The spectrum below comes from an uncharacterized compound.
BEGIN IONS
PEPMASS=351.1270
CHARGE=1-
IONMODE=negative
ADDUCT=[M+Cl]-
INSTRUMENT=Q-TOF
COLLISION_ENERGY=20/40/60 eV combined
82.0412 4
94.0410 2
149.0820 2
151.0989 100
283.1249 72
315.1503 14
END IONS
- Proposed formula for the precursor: C13H24ClN4O3S-
- Formula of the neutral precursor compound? C13H24N4O3S
- Calculate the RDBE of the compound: 4
- Which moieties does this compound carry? methoxy, sulfonamide, piperidine
- Putative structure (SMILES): COC(CS(=O)(=O)N1CCCC(c2nnc[nH]2)C1)C(C)C
